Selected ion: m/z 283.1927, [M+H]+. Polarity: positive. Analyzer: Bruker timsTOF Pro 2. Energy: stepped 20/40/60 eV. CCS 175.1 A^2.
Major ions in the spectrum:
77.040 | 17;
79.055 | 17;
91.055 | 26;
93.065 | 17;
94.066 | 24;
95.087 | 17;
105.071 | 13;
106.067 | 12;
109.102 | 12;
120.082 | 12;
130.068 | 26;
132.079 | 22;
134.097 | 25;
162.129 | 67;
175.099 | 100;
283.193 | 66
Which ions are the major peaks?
175.099 C9H11N4+; 94.066 C6H8N+; 91.055 C7H7+
Q: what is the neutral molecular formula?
C17H22N4
Functional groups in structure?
secondary amine; benzene ring
Top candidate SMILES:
C1(NCc2cn(-c3ccccc3)nn2)CCC2(CC1)CC2
